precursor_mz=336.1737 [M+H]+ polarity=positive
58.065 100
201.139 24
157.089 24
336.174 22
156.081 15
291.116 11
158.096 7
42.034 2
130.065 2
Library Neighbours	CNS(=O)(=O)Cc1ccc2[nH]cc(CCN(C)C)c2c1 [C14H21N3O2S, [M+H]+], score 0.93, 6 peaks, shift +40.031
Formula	C17H25N3O2S
Fragments	291.116 C15H19N2O2S+, 201.139 C13H17N2+, 158.096 C11H12N+, 157.089 C11H11N+, 156.081 C11H10N+, 58.065 C3H8N+
Neutral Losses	C2H7N (dimethylamine or ethylamine) to 291.116
Class	Organoheterocyclic compounds > Indoles and derivatives > Tryptamines and derivatives
Name	Almotriptan
Smiles	CN(C)CCc1c[nH]c2ccc(CS(=O)(=O)N3CCCC3)cc12
Instrument	Orbitrap ID-X
Collision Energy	stepped or merged NCE 20/30/60
